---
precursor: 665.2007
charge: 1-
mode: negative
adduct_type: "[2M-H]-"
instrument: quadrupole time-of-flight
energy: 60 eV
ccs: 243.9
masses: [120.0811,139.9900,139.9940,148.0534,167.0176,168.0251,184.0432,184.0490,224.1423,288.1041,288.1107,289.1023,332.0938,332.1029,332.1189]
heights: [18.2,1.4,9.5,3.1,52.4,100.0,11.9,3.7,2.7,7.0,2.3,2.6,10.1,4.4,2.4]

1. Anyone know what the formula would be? C17H19NO4S
2. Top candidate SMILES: Cc1cccc(N(C)S(=O)(=O)c2ccc(CCC(=O)O)cc2)c1
3. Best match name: 3-{4-[methyl(3-methylphenyl)sulfamoyl]phenyl}propanoic acid
